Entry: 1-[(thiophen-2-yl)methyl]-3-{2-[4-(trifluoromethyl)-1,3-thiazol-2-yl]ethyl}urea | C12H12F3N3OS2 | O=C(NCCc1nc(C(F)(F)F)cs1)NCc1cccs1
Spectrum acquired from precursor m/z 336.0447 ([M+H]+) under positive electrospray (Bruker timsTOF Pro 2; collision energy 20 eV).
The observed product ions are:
small, up to 5%: m/z 168.0097 / 336.0449
medium, 5 to 30%: m/z 99.0070 / 197.0363 / 223.0151
large, over 30%: m/z 97.0113
CCS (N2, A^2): 167.9
